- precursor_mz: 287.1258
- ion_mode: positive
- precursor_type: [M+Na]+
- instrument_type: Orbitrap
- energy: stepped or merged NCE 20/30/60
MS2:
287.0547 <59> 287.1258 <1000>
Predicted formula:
C15H20O4
